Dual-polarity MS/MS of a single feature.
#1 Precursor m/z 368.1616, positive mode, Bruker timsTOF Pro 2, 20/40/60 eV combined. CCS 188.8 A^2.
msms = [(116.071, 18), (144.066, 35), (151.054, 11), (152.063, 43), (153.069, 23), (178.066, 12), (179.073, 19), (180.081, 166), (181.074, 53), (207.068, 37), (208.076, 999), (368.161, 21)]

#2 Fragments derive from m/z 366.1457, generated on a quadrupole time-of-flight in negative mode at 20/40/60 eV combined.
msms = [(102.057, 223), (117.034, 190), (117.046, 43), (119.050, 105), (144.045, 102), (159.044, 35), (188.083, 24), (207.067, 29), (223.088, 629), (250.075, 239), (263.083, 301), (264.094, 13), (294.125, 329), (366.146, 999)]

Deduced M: 367.1543 from 368.1616 as [M+H]+; 367.1530 from 366.1457 as [M-H]-.
Molecular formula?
C20H21N3O4
Peak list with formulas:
from the [M+H]+ precursor, 208.076 C14H10NO+, 207.068 C14H9NO+, 180.081 C13H10N+, 144.066 C6H10NO3+
Identify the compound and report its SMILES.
COCC(=O)N(C)CC(=O)NC(c1cccnc1)c1cc2ccccc2o1
